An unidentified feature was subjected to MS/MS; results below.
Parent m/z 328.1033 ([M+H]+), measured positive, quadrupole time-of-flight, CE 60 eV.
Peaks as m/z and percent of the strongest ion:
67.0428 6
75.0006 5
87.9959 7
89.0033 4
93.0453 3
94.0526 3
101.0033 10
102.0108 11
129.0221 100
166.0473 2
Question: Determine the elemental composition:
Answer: C15H16ClF2N3O
Question: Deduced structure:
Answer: Clc1cn(C)nc1CN1CCOC(c2ccc(F)cc2F)C1
